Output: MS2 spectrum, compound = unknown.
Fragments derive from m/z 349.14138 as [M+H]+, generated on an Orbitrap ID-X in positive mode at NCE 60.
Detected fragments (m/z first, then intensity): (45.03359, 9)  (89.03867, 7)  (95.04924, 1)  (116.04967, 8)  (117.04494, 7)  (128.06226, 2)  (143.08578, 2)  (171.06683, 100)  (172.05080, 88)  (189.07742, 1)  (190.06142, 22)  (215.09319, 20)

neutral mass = 348.1335
fragments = 215.09319 C11H11N4O+; 172.05080 C9H6N3O+; 171.06683 C9H7N4+; 117.04494 C7H5N2+
formula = C18H16N6O2
rdbe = 14
smiles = O=C(NCCn1cc(-c2ccco2)cn1)c1cnn(-c2ccccc2)n1
